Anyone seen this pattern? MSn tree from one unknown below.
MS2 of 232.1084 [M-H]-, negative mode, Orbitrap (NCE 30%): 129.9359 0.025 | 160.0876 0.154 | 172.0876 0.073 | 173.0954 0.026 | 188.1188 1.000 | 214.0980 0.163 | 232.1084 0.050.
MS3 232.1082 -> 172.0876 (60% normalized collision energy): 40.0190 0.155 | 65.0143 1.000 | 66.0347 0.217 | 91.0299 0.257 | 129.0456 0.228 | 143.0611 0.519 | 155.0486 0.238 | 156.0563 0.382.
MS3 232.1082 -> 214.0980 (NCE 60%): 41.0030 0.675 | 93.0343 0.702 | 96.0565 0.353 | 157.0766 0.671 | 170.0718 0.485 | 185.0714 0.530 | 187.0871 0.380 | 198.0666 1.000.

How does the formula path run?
C12H14N3O2- -(C2H4O2)-> C10H10N3-
C12H14N3O2- -(H2O)-> C12H12N3O-
FORMULA	C12H15N3O2
SMILES	Cc1cc2nc(C)c(CCC(=O)O)c(C)n2n1
